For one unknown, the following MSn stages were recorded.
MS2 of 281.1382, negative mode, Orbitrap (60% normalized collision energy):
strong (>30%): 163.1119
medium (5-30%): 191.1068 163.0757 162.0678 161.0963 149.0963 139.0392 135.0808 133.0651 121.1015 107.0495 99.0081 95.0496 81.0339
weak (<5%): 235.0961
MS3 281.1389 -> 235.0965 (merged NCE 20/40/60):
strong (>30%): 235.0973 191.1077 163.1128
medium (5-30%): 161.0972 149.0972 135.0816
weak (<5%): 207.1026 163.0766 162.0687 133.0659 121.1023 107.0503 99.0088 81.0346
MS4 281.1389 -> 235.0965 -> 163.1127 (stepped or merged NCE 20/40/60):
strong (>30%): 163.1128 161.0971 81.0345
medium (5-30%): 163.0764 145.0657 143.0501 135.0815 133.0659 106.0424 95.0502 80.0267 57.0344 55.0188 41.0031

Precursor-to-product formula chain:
C15H21O5- -(C2H6O)-> C13H15O4- -(C2O3)-> C11H15O-
- Adduct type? [M-H]-
- Assigned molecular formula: C15H22O5
- Suggested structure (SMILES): CCOC(=O)C1C2CCC(=O)C2CC(CC)C1C(=O)O
